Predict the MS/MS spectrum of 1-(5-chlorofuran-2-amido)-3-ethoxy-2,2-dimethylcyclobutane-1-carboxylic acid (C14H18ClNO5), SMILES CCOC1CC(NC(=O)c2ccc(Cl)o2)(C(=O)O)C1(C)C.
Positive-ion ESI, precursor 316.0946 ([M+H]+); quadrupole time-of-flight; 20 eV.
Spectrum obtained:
| m/z | rel. int. | ion |
|---|---|---|
| 96.0817 | 3 | C6H10N+ |
| 97.0648 | 4 | C6H9O+ |
| 125.0963 | 10 | C8H13O+ |
| 128.9740 | 15 | C5H2ClO2+ |
| 143.1070 | 3 | C8H15O2+ |
| 197.9961 | 4 | C8H5ClNO3+ |
| 206.0810 | 2 | C11H12NO3+ |
| 224.0480 | 16 | C11H11ClNO2+ |
| 234.1133 | 2 | C13H16NO3+ |
| 252.0425 | 22 | C12H11ClNO3+ |
| 270.0536 | 5 | C12H13ClNO4+ |
| 270.0898 | 100 | C13H17ClNO3+ |
| 298.0840 | 4 | C14H17ClNO4+ |
| 316.0959 | 4 | C14H19ClNO5+ |
